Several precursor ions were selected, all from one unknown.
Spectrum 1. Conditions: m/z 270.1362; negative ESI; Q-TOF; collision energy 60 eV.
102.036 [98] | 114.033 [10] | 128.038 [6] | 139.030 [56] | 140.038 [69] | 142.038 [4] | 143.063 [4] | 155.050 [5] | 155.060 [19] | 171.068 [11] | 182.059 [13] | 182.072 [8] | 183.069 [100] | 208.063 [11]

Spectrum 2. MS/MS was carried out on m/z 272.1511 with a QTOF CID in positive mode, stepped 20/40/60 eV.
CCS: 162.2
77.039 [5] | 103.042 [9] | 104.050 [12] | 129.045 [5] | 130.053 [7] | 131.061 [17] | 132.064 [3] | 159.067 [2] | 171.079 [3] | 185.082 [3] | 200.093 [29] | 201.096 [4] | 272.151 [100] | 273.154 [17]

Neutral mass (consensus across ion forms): 271.1435 from 270.1362 as [M-H]-, 271.1438 from 272.1511 as [M+H]+
Q: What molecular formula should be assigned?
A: C14H17N5O
Q: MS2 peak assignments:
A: from the [M+H]+ precursor, 200.093 C10H10N5+; 185.082 C10H9N4+; 77.039 C6H5+
Q: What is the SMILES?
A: Cc1nnc2c3ccccc3c(NC(C)CCO)nn12
Q: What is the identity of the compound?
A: 3-({3-methyl-[1,2,4]triazolo[3,4-a]phthalazin-6-yl}amino)butan-1-ol
